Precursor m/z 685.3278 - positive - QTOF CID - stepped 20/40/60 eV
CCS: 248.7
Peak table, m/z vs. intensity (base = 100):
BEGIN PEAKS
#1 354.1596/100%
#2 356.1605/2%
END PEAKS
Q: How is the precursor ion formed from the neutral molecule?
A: [2M+Na]+
Q: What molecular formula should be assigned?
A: C18H22FN3O2
